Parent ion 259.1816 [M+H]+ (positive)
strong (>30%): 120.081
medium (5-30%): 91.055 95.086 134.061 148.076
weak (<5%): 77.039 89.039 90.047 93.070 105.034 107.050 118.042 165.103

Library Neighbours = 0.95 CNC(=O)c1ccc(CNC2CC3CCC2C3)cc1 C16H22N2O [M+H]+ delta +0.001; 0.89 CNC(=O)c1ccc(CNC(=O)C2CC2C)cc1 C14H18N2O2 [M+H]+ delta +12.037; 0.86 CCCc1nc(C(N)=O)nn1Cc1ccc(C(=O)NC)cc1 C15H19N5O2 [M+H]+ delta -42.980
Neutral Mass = 258.1732
Candidate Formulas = C14H27O2P (-2.1 ppm), C15H27ClO (-2.8 ppm), C16H22N2O (+4.3 ppm), C6H20F2N8O (+5.8 ppm); 7 CHNOPSFCl formulas within 10 ppm
Formula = C16H22N2O
Fragments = 148.076 C9H10NO+, 134.061 C8H8NO+, 120.081 C8H10N+, 118.042 C8H6O+, 107.050 C7H7O+, 95.086 C7H11+, 91.055 C7H7+, 90.047 C7H6+
Diagnostic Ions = 105.034 = benzoyl; 91.055 = benzyl/tropylium; 77.039 = phenyl
Smiles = CNC(=O)c1ccc(CNC23CCCCC2C3)cc1
Instrument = Bruker timsTOF Pro 2
Collision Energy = 40 eV
